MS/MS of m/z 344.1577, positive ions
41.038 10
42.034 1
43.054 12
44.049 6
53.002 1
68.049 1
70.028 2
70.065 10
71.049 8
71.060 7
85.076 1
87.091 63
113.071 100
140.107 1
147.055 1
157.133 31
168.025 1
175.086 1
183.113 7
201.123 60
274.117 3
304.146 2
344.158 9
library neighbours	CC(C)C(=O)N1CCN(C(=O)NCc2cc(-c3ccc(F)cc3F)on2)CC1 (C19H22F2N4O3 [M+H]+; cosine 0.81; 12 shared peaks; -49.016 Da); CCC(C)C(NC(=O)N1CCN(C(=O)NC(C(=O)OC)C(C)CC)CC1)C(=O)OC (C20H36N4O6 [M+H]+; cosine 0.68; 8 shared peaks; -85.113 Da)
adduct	[M+H]+
formula	C16H20F3N3O2
smiles	CC(C)C(=O)N1CCN(C(=O)Nc2ccccc2C(F)(F)F)CC1
instrument	Orbitrap ID-X
collision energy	stepped or merged NCE 15/20/60
